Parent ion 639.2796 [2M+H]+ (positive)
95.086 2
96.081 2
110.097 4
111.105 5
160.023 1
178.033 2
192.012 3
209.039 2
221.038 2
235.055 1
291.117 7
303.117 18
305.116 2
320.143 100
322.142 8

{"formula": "C16H21N3O2S", "precursor_ion": "C32H43N6O4S2+", "smiles": "CC1CCCN(S(=O)(=O)c2cccc3cccnc23)C1CN", "instrument": "Bruker timsTOF Pro 2", "collision_energy": "stepped 20/40/60 eV", "ccs": "246.0"}
